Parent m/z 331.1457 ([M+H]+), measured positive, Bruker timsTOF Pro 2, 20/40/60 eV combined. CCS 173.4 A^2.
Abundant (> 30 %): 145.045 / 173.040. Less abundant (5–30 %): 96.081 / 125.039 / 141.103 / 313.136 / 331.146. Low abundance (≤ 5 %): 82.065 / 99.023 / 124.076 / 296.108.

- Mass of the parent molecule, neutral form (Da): 330.1380
- Formula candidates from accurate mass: C18H19FN2O3 (+1.4 ppm), C15H24Cl2N4 (+1.9 ppm), C15H23ClF4O (+3.2 ppm), C8H20F2N8O2S (-4.2 ppm), C15H23FN2O3S (-8.8 ppm); 57 CHNOPSFCl formulas within 10 ppm
- Neutral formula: C18H19FN2O3
- Annotated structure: NC(=O)CC1(O)CCCN(C(=O)c2ccc(F)c3ccccc23)C1
